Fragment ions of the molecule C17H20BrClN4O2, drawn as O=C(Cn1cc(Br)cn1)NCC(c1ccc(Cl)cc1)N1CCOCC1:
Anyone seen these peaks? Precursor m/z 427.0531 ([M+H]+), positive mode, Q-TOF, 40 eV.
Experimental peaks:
158.956 ... 999 [C4H4BrN2+]
166.041 ... 285 [C9H9ClN+]
154.043 ... 245 [C8H9ClN+]
88.076 ... 94 [C4H10NO+]
341.986 ... 78
339.979 ... 78
168.034 ... 70
166.046 ... 64
177.029 ... 56
154.040 ... 56
131.072 ... 54 [C9H9N+]
176.025 ... 51
340.000 ... 49
342.985 ... 49
152.029 ... 43 [C8H7ClN+]
Collision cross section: 193.3
